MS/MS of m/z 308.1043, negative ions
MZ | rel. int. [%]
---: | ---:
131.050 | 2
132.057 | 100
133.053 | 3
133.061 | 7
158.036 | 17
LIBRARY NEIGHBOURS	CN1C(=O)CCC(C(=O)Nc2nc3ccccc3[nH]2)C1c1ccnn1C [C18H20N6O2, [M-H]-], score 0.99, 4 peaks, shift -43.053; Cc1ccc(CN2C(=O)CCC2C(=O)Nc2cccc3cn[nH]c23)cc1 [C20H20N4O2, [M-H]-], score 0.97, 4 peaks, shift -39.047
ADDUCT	[M-H]-
CANDIDATE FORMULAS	C9H17ClFN7O2 (-0.2 ppm), C17H15N3O3 (+0.8 ppm), C10H21ClN5O2P (-1.8 ppm), C12H18F3N3OS (-2.2 ppm), C12H21FNO5P (-8.3 ppm); 39 CHNOPSFCl formulas within 10 ppm
FORMULA	C17H15N3O3
GROUPS	carboxylic acid; amide; benzene ring; imidazole
SMILES	c1cccc2nc(NC(=O)CCc3ccccc3C(=O)O)[nH]c12
INSTRUMENT	Bruker timsTOF Pro 2
COLLISION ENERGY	40 eV
CCS	245.4
